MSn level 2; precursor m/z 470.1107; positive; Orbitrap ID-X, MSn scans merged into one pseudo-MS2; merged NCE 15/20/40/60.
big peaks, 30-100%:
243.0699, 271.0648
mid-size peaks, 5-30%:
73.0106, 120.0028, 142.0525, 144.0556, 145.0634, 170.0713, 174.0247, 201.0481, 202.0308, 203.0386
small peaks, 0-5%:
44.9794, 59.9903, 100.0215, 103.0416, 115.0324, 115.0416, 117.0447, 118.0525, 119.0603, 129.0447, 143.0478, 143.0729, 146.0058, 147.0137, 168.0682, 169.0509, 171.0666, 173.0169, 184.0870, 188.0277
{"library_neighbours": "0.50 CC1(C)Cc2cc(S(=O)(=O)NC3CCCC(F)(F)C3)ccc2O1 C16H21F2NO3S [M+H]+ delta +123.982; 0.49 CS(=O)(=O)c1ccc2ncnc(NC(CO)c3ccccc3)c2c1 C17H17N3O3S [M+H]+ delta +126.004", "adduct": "[M+H]+", "formula": "C25H19N5OS2", "fragments": "271.0648 C13H11N4OS+; 243.0699 C12H11N4S+; 203.0386 C9H7N4S+; 202.0308 C9H6N4S+; 171.0666 C9H7N4+; 169.0509 C9H5N4+; 100.0215 C4H6NS+; 73.0106 C3H5S+", "name": "inauhzin", "smiles": "CCC(Sc1nnc2c(n1)[nH]c1ccccc12)C(=O)N1c2ccccc2Sc2ccccc21"}
